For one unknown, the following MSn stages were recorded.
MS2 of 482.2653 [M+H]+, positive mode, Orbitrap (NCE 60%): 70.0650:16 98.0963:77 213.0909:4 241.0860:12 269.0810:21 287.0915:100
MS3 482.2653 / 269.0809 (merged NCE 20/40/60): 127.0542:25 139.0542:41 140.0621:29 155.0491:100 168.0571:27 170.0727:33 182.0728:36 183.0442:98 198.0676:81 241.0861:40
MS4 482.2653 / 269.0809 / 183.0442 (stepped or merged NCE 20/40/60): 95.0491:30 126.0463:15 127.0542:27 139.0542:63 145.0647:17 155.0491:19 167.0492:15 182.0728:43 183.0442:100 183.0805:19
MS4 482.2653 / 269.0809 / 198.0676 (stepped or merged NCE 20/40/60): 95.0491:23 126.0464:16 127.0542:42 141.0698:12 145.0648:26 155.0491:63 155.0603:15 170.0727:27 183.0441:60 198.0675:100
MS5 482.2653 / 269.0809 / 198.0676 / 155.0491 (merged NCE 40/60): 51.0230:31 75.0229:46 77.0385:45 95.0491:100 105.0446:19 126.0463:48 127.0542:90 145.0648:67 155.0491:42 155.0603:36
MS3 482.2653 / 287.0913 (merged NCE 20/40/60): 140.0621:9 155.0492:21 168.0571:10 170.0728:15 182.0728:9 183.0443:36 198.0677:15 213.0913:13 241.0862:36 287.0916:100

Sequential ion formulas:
C27H36N3O5+, minus C11H23N3O gives C16H13O4+, minus C4H6O2 gives C12H7O2+
C27H36N3O5+, minus C11H23N3O gives C16H13O4+, minus C3H3O2 gives C13H10O2+, minus C2H3O gives C11H7O+
1. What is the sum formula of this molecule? C27H35N3O5
2. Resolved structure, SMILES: CCC(=O)N1CCOc2c(cc(-c3cc(OC)cc(OC)c3)cc2C(=O)NC2CCCN(C)C2)C1
